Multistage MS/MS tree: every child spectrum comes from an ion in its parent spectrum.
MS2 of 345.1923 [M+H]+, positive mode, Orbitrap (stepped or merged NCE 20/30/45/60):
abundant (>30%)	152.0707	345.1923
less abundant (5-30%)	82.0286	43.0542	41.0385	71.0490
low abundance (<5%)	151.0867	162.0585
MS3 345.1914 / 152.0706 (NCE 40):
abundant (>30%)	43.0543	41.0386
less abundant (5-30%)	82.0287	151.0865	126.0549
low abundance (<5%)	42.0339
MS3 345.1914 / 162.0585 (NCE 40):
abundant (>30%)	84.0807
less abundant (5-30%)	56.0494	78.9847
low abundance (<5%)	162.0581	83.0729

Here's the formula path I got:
C18H25N4O3+, minus C10H15N3O gives C8H10NO2+
Anyone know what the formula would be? C18H24N4O3
Structure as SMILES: COc1ccnc(N2CCN(C(=O)c3c(C)noc3C(C)C)CC2)c1
